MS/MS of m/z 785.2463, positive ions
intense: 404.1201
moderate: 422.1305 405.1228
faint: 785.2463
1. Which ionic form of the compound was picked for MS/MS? [2M+Na]+
2. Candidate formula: C18H18F3N3O3
3. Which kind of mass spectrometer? Bruker timsTOF Pro 2
4. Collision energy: 20 eV
5. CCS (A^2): 272.1
